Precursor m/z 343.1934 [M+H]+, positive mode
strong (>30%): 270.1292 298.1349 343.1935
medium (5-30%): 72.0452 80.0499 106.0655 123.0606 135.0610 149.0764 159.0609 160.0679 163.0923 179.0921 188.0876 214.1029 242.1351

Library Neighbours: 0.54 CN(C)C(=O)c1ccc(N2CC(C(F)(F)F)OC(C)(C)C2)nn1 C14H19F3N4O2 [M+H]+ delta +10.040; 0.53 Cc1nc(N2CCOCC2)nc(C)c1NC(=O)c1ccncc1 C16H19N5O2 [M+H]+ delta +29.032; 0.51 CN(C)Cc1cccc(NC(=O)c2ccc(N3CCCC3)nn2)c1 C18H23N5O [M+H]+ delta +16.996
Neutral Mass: 342.1856
Formula: C19H23FN4O
Groups: amide, benzene ring, piperidine, aryl fluoride
Smiles: Cc1cc(F)ccc1C1CCN(c2ccc(C(=O)N(C)C)nn2)CC1
Instrument: Bruker timsTOF Pro 2
Collision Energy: 40 eV
Ccs: 191.1
